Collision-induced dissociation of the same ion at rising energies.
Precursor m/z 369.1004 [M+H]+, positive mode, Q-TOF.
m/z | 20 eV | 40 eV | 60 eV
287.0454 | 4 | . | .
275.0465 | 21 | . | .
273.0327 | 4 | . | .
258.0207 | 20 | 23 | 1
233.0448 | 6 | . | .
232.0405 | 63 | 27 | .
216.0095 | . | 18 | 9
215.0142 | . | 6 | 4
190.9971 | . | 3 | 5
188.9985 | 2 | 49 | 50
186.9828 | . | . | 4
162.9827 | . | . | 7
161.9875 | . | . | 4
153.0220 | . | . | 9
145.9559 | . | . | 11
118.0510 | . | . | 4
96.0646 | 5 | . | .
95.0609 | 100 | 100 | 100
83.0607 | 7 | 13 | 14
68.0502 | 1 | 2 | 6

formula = C15H18Cl2N6O
smiles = Cc1n[nH]cc1CNC(=O)N1CCN(c2ncc(Cl)cc2Cl)CC1
name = 4-(3,5-dichloropyridin-2-yl)-N-[(3-methyl-1H-pyrazol-4-yl)methyl]piperazine-1-carboxamide
